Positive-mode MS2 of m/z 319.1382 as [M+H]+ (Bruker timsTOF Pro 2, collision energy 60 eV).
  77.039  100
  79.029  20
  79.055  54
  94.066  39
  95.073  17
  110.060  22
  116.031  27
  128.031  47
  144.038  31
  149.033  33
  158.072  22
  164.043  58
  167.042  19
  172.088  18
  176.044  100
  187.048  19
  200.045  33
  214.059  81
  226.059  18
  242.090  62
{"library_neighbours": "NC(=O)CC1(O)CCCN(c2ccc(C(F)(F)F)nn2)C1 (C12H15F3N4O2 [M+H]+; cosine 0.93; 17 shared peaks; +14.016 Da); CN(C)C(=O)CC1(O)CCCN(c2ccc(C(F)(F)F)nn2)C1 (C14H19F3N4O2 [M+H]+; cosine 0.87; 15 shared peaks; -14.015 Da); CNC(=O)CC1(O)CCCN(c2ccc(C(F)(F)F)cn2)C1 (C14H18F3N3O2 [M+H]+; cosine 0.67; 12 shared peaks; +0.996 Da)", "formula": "C13H17F3N4O2", "fragments": "242.090 C11H11F3N3+, 214.059 C9H7F3N3+, 176.044 C6H5F3N3+, 164.043 C5H5F3N3+, 79.055 C6H7+", "smiles": "CNC(=O)CC1(O)CCCN(c2ccc(C(F)(F)F)nn2)C1"}
